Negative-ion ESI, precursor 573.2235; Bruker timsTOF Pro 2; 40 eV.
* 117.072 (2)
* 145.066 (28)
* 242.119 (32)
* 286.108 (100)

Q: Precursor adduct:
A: [2M-H]-
Q: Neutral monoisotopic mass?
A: 287.1158
Q: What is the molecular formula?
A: C16H17NO4
Q: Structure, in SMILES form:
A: Cc1c(C(=O)N2CCC(C(=O)O)C2)oc2c(C)cccc12
